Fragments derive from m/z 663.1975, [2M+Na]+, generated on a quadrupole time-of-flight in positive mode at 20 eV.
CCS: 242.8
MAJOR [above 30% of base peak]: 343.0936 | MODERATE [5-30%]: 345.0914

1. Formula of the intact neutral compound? C15H17ClN4O2
